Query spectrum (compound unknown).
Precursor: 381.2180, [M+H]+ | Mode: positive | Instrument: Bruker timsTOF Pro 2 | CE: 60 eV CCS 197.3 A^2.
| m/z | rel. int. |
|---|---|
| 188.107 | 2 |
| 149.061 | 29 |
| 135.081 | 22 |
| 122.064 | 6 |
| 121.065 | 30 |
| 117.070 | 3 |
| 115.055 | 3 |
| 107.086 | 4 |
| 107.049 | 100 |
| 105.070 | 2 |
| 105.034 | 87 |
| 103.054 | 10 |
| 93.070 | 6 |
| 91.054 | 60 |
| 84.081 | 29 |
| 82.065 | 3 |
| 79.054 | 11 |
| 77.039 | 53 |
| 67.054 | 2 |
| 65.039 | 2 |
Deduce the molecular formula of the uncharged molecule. C23H28N2O3
What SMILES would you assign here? CCOc1ccccc1CCC(=O)N1CCC(NC(=O)c2ccccc2)CC1
